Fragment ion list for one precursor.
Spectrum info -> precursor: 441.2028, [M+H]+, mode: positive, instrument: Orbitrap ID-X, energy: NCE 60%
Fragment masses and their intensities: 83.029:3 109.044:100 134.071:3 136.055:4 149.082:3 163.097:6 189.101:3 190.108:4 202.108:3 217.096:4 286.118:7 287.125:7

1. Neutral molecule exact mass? 440.1972
2. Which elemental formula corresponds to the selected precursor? C22H26FN6O3+
3. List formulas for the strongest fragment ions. 287.125 C13H15N6O2+; 109.044 C7H6F+
4. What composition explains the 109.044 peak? C7H6F+
5. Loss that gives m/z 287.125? C9H11FO
6. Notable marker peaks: 109.044 = fluorobenzyl
7. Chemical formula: C22H25FN6O3
8. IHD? 13
9. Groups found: benzene ring; imidazole; pyrazole; pyrimidine; aryl fluoride
10. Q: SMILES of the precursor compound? CCOCCn1c(=O)c2c(nc(-n3nc(C)cc3C)n2Cc2ccccc2F)n(C)c1=O
